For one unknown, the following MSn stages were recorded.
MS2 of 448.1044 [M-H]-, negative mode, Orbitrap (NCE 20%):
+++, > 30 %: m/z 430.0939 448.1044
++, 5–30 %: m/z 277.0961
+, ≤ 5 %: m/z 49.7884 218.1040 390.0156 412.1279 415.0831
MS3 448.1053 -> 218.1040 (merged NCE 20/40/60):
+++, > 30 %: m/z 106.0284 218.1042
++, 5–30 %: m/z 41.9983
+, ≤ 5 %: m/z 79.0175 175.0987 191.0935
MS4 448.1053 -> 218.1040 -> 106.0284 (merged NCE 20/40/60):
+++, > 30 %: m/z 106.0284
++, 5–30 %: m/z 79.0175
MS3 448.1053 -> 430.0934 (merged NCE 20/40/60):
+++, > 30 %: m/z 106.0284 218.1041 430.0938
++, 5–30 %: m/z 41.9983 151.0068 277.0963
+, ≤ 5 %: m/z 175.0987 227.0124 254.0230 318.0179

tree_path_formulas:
C19H20Cl2N7O2- -(H2O)-> C19H18Cl2N7O-
FORMULA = C19H21Cl2N7O2
SMILES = O=C(CCCCCn1cc(Nc2ncc(Cl)c(Nc3ccc(Cl)cc3)n2)cn1)NO
NAME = JAK/HDAC-IN-1
